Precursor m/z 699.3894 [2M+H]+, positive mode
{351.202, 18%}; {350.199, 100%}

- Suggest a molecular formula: C20H23N5O
- Fragment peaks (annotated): 350.199 C20H24N5O+
- MS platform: Bruker timsTOF Pro 2
- Energy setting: 20 eV
- CCS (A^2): 272.2
